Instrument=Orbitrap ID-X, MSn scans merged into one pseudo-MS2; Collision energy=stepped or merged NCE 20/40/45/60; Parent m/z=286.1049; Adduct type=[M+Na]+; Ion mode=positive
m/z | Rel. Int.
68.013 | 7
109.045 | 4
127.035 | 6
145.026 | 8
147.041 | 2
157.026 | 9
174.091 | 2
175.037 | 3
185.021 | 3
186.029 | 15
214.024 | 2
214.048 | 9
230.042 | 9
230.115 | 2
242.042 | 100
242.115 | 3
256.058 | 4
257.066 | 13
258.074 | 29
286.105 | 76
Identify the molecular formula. C14H17NO4. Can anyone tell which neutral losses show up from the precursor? C2H4 (ethylene) to 258.074. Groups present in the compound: carboxylic acid; carbamate; benzene ring. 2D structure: CC(C)(C)OC(=O)N1Cc2ccccc2C1C(=O)O.
